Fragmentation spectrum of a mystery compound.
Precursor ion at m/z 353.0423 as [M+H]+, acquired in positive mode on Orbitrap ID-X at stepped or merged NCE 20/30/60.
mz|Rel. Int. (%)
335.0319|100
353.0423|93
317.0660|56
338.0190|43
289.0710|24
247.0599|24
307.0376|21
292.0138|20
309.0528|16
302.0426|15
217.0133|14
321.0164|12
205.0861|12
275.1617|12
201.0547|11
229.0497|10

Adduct [M+H]+ -> M = 353.0423 - 1.0073 = 352.0350 Da
For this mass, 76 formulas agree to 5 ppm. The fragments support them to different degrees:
C16H13ClO7 +0.1 ppm, 97%
C8H15Cl2FN4O6 -0.7 ppm, 91%
C14H15ClF2O4S +0.7 ppm, 94%
Going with C16H13ClO7 here - most fragments fit it, +0.1 ppm off, RDBE 10.
Fragment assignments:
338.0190 C15H11ClO7+, loss of a methyl radical (CH3)
335.0319 C16H12ClO6+, loss of water (H2O)
317.0660 C16H13O7+, loss of hydrogen chloride (ClH)
309.0528 C15H14ClO5+, loss of CO2
307.0376 C15H12ClO5+, loss of CH2O2
302.0426 C15H10O7+, loss of CH4Cl
292.0138 C14H9ClO5+, loss of C2H5O2
289.0710 C15H13O6+, loss of CHClO
247.0599 C13H11O5+, loss of C3H3ClO2
Solution: (1R)-2-chloro-1,7-dihydroxy-3,9-dimethoxy-1-methylbenzo[c]chromene-4,6-dione (C16H13ClO7), SMILES COC1=C(Cl)C(C)(O)c2c(oc(=O)c3c(O)cc(OC)cc23)C1=O.
Natural-product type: Shikimates and Phenylpropanoids > Coumarins > Isocoumarins
Reported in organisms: Rhizopycnis vagum
